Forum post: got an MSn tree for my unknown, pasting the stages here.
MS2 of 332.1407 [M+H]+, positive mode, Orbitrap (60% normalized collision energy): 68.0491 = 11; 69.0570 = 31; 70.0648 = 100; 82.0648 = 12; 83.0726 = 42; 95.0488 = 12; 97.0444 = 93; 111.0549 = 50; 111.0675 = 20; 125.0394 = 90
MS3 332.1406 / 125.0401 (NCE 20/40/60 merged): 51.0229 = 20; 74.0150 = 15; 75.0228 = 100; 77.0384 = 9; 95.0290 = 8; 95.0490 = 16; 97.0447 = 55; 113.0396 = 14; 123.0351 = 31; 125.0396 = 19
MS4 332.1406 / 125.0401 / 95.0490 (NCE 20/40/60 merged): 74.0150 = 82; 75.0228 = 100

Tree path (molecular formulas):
C17H19FN3O3+, minus C10H13N3O2 gives C7H6FO+
{"formula": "C17H18FN3O3", "smiles": "Cc1ccc(OC2CCN(C(=O)COc3ccccc3F)C2)nn1"}
